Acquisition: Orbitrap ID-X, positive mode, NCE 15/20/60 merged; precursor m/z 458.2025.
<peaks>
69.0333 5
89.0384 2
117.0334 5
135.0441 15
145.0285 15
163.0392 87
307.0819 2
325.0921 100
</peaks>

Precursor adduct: [M+NH4]+
Q: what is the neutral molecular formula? C21H28O10
Candidate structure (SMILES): O=C(C=Cc1ccc(O)c(O)c1)OC1C(OC2CCCCC2O)OC(CO)C(O)C1O
Name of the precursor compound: Grandidentoside
Natural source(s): Populus grandidentata
